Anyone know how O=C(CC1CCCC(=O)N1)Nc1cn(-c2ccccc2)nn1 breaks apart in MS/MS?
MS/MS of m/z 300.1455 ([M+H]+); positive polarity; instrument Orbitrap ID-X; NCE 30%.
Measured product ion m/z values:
45.0447:3 55.0178:4[C3H3O+] 70.0650:4[C4H8N+] 98.0599:100[C5H8NO+] 106.0651:7[C7H8N+] 116.0495:5 133.0760:65 140.0706:7[C7H10NO2+] 157.0760:6 161.0822:75[C8H9N4+] 167.0816:21 177.0660:3 185.0822:8[C10H9N4+] 203.0928:35[C10H11N4O+] 213.1025:3
